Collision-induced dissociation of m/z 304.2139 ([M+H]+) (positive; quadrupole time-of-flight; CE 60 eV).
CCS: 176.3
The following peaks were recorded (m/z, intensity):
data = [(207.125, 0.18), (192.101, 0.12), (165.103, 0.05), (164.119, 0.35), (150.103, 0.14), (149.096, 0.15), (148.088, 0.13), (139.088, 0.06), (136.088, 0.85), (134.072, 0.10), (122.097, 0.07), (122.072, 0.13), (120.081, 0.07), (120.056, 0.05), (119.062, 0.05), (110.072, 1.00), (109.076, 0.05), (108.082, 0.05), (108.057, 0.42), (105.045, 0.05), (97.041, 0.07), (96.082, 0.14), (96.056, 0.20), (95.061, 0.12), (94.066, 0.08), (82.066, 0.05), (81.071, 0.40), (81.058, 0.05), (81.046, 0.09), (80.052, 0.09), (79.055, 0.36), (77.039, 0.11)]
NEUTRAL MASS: 303.2059
PRECURSOR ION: C16H26N5O+
FRAGMENTS: 136.088 C7H10N3+, 110.072 C5H8N3+, 108.057 C5H6N3+
FORMULA: C16H25N5O
RDBE: 7
GROUPS: aniline nitrogen, urea, piperidine, pyrazole
SMILES: CC1=CCCN(C(=O)NC2CCCN(c3ccnn3C)C2)C1
NAME: 5-methyl-N-[1-(1-methyl-1H-pyrazol-5-yl)piperidin-3-yl]-1,2,3,6-tetrahydropyridine-1-carboxamide
